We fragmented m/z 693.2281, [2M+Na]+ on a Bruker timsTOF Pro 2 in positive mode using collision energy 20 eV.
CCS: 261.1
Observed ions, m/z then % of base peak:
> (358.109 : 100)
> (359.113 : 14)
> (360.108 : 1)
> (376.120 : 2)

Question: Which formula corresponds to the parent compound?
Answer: C17H21NO4S
